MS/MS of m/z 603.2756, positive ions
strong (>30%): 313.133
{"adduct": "[2M+Na]+", "formula": "C16H19FN2O2", "fragments": "313.133 C16H19FN2NaO2+", "instrument": "Bruker timsTOF Pro 2", "collision_energy": "20 eV", "ccs": "236.6"}
